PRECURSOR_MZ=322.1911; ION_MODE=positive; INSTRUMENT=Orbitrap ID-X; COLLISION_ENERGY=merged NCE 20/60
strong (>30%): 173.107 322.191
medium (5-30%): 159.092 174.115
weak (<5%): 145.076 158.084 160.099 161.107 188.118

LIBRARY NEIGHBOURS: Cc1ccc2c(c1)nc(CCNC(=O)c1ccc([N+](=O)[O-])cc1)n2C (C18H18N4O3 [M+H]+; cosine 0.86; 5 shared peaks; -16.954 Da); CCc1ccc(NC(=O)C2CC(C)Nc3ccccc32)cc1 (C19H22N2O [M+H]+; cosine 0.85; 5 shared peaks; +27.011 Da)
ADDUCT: [M+H]+
FORMULA: C20H23N3O
RDBE: 11
SMILES: CCc1nc2cc(CNC(=O)Cc3ccccc3C)ccc2n1C
NAME: N-[(2-ETHYL-1-METHYL-1H-1,3-BENZODIAZOL-5-YL)METHYL]-2-(2-METHYLPHENYL)ACETAMIDE
